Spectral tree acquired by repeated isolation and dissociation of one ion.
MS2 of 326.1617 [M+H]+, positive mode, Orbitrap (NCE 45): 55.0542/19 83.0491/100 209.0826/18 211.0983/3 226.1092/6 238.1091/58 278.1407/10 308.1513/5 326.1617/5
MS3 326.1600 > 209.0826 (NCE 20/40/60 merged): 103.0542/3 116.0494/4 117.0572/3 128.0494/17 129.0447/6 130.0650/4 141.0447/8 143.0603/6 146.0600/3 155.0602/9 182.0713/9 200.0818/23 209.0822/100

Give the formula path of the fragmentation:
C17H20N5O2+ -(C5H11NO2)-> C12H9N4+
- What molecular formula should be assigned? C17H19N5O2
- What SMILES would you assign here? n1c(C)nc(NCC2(O)CCOC2)c2cnn(-c3ccccc3)c12
